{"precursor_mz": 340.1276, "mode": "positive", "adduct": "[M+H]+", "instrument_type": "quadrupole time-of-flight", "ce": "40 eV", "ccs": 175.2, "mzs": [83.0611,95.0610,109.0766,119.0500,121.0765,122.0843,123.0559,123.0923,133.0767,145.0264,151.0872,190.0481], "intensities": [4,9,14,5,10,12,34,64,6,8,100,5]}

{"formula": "C16H16F3N3O2", "fragments": "190.0481 C8H7F3NO+, 145.0264 C7H4F3+, 122.0843 C7H10N2+, 121.0765 C7H9N2+, 109.0766 C6H9N2+, 83.0611 C4H7N2+", "smiles": "Cc1c[nH]c(C2(NC(=O)Cc3cc(F)c(F)cc3F)CCOC2)n1"}
